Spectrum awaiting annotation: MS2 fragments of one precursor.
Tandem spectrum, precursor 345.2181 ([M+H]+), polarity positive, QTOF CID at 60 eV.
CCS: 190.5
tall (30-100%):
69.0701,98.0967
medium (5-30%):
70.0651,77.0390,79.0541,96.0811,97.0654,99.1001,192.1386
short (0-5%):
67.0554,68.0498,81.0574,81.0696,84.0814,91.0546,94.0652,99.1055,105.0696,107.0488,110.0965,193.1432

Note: [M+H]+ assumed; M = 345.2181 - 1.0073 = 344.2108 Da.
Tolerance 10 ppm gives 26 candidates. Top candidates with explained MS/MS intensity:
C13H28N8OS +0.4 ppm, 96%
C17H29FN2O4 -0.9 ppm, 96%
C20H28N2O3 +2.4 ppm, 96%
C18H25FN6 -4.8 ppm, 96%
Explained-intensity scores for C20H28N2O3 and C18H25FN6 are indistinguishable; the molecular formula is C20H28N2O3 (+2.4 ppm, RDBE 8).
Taking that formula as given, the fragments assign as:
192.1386 C12H18NO+, loss of C8H11NO2
98.0967 C6H12N+, loss of C14H17NO3
97.0654 C6H9O+, loss of C14H20N2O2
96.0811 C6H10N+, loss of C14H19NO3
81.0696 C6H9+, loss of C14H20N2O3
79.0541 C6H7+, loss of C14H22N2O3
77.0390 C6H5+, loss of C14H24N2O3; phenyl
70.0651 C4H8N+, loss of C16H21NO3
69.0701 C5H9+, loss of C15H20N2O3
Putative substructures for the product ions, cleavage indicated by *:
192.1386 *N1CCC(COc2ccccc2)CC1
98.0967 *CC1CCN(*)CC1
97.0654 *C(=O)C1CCCC1
96.0811 *CC1CCN(*)CC1
Note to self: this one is O=C(NCC(=O)N1CCC(COc2ccccc2)CC1)C1CCCC1, C20H28N2O3.
Closely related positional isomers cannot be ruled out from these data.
